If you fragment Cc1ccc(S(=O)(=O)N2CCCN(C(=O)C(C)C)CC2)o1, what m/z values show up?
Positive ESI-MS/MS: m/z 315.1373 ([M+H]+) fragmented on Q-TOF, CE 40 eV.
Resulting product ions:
70.0648 11 C4H8N+
71.0603 5
81.0334 12 C5H5O+
82.0652 10 C5H8N+
97.0762 7 C5H9N2+
98.0841 46 C5H10N2+
99.0921 56 C5H11N2+
144.9954 3 C5H5O3S+
163.0539 100 C5H11N2O2S+
165.0493 5
181.1338 4
245.0961 15 C10H17N2O3S+
